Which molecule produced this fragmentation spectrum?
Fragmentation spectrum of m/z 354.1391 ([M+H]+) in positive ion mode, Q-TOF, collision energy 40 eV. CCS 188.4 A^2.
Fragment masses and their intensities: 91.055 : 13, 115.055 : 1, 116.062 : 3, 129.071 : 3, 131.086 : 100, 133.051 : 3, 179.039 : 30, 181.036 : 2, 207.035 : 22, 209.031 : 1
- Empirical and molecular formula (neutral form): C18H19N5OS
- Resolved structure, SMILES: Cn1ncc2c(SCC(=O)NC3CCCc4ccccc43)ncnc21
